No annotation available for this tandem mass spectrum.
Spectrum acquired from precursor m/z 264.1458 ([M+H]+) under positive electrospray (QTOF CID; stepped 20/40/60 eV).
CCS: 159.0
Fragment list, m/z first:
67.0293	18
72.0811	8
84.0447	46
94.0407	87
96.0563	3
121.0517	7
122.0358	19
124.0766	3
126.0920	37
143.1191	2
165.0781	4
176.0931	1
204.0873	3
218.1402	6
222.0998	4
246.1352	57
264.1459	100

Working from [M+H]+: M = 264.1458 - 1.0073 = 263.1385 Da.
Accurate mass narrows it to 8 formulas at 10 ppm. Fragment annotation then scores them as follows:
C12H17N5O2 +1.1 ppm, 45%
C12H25NOS2 +2.9 ppm, 37%
C9H18FN5O3 -3.2 ppm, 32%
The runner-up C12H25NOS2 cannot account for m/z 67.0293, which C12H17N5O2 explains as C3H3N2+.
Most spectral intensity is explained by C12H17N5O2; it sits at +1.1 ppm with RDBE 7.
Can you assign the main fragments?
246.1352 C12H16N5O+, loss of water (H2O)
218.1402 C11H16N5+, loss of CH2O2
126.0920 C7H12NO+, loss of C5H6N4O
122.0358 C5H4N3O+, loss of C7H14N2O
121.0517 C5H5N4+, loss of C7H13NO2
94.0407 C4H4N3+, loss of C8H14N2O2
84.0447 C4H6NO+, loss of C8H12N4O
72.0811 C4H10N+, loss of C8H8N4O2
67.0293 C3H3N2+, loss of C9H15N3O2
The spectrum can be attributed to 3-amino-N-[2-oxo-1-(propan-2-yl)pyrrolidin-3-yl]pyrazine-2-carboxamide, C12H17N5O2, CC(C)N1CCC(NC(=O)c2nccnc2N)C1=O.
